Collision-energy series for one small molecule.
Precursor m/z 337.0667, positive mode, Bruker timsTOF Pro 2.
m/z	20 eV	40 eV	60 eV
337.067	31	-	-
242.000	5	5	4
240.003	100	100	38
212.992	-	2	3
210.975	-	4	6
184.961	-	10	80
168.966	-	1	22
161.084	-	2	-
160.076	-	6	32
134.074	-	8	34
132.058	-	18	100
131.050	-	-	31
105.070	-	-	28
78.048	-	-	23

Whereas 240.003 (C10H11BrNO+) is the most intense fragment under gentle conditions, 132.058 (C7H6N3+) prevails under harsh ones.
1. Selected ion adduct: [M+H]+
2. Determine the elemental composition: C14H17BrN4O
3. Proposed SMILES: CCn1ncnc1CN1CCOc2ccc(Br)cc2C1
4. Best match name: 7-bromo-4-[(1-ethyl-1H-1,2,4-triazol-5-yl)methyl]-2,3,4,5-tetrahydro-1,4-benzoxazepine
